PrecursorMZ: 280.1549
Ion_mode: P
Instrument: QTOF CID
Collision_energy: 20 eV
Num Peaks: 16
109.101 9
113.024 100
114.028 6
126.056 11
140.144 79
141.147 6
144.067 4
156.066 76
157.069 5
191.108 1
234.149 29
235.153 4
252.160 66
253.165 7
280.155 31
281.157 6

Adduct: [M+H-NH3]+
Formula: C15H24N2O4
Rdbe: 5
Smiles: NC(=O)CN(CCC1CCCCC1)C(=O)C1CC1C(=O)O
